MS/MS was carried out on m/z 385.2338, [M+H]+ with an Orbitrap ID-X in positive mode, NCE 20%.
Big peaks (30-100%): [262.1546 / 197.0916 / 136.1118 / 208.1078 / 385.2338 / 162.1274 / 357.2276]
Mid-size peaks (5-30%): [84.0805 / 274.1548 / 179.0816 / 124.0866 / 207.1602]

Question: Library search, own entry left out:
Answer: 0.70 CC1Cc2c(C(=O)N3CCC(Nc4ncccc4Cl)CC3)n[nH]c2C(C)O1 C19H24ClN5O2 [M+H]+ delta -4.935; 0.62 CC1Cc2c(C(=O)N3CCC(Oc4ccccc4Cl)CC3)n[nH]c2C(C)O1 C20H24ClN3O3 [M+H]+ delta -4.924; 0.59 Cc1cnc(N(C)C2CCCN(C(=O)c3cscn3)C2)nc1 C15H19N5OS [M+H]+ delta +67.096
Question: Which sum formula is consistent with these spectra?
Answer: C20H28N6O2
Question: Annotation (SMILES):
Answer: CC1Cc2c(C(=O)N3CCC(n4nnc5c4CCCC5)CC3)n[nH]c2C(C)O1
